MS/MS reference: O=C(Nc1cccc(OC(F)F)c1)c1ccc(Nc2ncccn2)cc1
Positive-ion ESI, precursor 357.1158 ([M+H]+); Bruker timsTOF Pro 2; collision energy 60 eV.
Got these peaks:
Dominant: 170.072 / 198.067
Intermediate: 95.030 / 143.061 / 172.088 / 110.041 / 92.050
Minor: 169.064 / 116.050 / 158.042 / 93.058 / 130.066
Collision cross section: 176.9
